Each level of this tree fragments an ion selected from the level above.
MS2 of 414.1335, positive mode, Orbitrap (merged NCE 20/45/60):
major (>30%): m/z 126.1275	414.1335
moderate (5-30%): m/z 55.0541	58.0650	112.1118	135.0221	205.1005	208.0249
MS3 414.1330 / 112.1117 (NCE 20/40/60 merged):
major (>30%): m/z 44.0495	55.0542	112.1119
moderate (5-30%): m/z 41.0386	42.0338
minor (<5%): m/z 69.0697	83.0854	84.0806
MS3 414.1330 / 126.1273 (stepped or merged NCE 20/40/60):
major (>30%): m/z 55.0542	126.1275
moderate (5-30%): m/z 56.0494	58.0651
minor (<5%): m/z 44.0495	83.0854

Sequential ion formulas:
C18H28N3O2S3+, minus C11H14N2O2S3 gives C7H14N+
C18H28N3O2S3+, minus C10H12N2O2S3 gives C8H16N+
State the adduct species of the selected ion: [M+H]+
Identify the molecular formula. C18H27N3O2S3
Any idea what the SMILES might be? CC(C)c1csc(-c2ccc(S(=O)(=O)NCCN3CCCCC3C)s2)n1
Which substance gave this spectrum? N-[2-(2-METHYLPIPERIDIN-1-YL)ETHYL]-5-[4-(PROPAN-2-YL)-1,3-THIAZOL-2-YL]THIOPHENE-2-SULFONAMIDE
